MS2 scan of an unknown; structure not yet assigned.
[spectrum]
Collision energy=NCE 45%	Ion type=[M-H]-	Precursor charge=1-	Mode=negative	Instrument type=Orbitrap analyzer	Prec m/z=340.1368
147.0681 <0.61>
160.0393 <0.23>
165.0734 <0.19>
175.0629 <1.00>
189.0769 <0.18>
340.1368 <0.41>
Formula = C20H23NO2S
Name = N-(4-{[(4-tert-butylphenyl)sulfanyl]acetyl}phenyl)acetamide
Smiles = CC(=O)Nc1ccc(C(=O)CSc2ccc(C(C)(C)C)cc2)cc1
